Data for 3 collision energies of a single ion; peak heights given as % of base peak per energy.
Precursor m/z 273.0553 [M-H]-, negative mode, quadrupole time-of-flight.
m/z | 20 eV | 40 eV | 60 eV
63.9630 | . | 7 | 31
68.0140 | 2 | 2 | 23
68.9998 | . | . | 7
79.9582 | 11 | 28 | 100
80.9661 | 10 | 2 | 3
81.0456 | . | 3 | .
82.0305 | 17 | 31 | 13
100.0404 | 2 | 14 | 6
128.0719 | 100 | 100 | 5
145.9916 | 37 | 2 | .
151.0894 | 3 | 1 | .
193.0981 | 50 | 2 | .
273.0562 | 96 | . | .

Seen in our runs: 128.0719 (C6H10NO2-) tops the low-energy scan, 79.9582 (O3S-) tops the high-energy scan.
Major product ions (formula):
145.9916 C4H4NO3S-, 128.0719 C6H10NO2-, 100.0404 C4H6NO2-, 82.0305 C4H4NO-, 79.9582 O3S-, 68.0140 C3H2NO-, 63.9630 O2S-
From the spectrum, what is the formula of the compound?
C10H14N2O5S
Which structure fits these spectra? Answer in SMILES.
O=C(O)CN(C1CCC1)S(=O)(=O)Cc1ccon1
